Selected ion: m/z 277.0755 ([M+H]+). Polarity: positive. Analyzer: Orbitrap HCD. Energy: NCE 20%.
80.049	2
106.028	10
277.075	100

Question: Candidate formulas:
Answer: C12H18ClO3P (+0.1 ppm), C12H12N4O2S (+0.5 ppm), C11H14ClFN2O3 (+1.9 ppm), C9H16ClF3N2S (+2.7 ppm); 21 CHNOPSFCl formulas within 5 ppm
Question: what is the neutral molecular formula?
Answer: C12H12N4O2S
Question: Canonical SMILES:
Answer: O=C(Nc1nnc(C2CCOC2)s1)c1cccnc1
